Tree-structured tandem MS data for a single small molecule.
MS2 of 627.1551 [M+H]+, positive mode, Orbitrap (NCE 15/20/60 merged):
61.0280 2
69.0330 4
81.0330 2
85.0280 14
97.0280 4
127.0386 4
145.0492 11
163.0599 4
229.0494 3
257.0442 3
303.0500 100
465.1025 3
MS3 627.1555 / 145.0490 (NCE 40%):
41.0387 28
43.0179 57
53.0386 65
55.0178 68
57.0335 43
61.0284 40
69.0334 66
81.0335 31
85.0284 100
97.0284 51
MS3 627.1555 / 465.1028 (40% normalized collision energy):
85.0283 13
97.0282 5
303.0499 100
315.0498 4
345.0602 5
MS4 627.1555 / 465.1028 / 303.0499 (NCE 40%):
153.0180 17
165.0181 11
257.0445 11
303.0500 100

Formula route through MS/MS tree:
C27H31O17+, minus C21H22O13 gives C6H9O4+
C27H31O17+, minus C6H10O5 gives C21H21O12+, minus C6H10O5 gives C15H11O7+
formula	C27H30O17
smiles	O=c1c(OC2OC(COC3OC(CO)C(O)C(O)C3O)C(O)C(O)C2O)c(-c2ccc(O)c(O)c2)oc2cc(O)cc(O)c12
name	Quercetin 3-gentiobioside
reported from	Vicia faba, Vachellia tortilis and 20 more
